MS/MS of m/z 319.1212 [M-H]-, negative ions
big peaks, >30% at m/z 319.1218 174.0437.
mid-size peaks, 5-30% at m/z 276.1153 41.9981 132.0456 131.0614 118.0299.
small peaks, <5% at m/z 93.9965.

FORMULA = C18H16N4O2
FRAGMENTS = 174.0437 C9H6N2O2-; 132.0456 C8H6NO-; 41.9981 CNO-
SMILES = Cn1c(CNC(=O)Cc2noc3ccccc23)nc2ccccc21
INSTRUMENT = Orbitrap ID-X
COLLISION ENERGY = NCE 20%
